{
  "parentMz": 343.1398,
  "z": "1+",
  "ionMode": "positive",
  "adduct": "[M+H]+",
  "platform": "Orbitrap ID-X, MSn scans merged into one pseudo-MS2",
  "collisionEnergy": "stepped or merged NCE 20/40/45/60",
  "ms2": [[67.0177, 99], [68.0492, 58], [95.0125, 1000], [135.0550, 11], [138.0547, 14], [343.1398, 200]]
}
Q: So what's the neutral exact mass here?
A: 342.1328
Q: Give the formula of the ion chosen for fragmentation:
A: C17H19N4O4+
Q: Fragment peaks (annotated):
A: 95.0125 C5H3O2+, 68.0492 C4H6N+, 67.0177 C4H3O+
Q: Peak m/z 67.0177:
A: C4H3O+
Q: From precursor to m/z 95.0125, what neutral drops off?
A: C12H16N4O2
Q: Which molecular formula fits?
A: C17H18N4O4
Q: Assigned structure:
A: c1(=O)cc(C(=O)N2CCN(C(=O)c3ccoc3)CC2)nc(C2CC2)[nH]1
